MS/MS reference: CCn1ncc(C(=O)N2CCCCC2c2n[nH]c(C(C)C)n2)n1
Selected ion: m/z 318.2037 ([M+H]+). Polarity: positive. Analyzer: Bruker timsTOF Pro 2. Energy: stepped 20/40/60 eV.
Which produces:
strong (>30%): 318.2043 124.0509 178.1343
medium (5-30%): 96.0195 162.1029 249.1460
weak (<5%): 163.1099 166.1343 150.1031 136.0872 69.0083 193.1082
